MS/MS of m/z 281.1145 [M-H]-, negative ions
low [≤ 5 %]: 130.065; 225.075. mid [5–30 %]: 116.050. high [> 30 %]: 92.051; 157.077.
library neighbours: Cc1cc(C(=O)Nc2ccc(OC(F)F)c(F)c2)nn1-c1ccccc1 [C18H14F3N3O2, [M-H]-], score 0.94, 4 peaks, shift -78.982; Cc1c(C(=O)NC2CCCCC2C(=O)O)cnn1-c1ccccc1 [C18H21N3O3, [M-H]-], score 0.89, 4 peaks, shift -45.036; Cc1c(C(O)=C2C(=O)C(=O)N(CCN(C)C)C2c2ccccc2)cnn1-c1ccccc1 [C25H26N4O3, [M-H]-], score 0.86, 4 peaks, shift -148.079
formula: C14H14N6O
smiles: Cc1cc(C(=O)Nc2nncn2C)nn1-c1ccccc1
name: 5-methyl-N-(4-methyl-4H-1,2,4-triazol-3-yl)-1-phenyl-1H-pyrazole-3-carboxamide
instrument: Bruker timsTOF Pro 2
collision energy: 40 eV
ccs: 177.5
